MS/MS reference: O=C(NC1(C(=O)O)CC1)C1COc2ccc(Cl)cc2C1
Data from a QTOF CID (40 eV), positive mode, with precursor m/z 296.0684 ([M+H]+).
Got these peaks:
Strong (over 30%) at m/z 103.0549 110.0605 132.0576 139.0315 167.0264.
Medium (5 to 30%) at m/z 77.0396 131.0496 250.0636.
Weak (up to 5%) at m/z 102.0559.
CCS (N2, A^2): 162.3
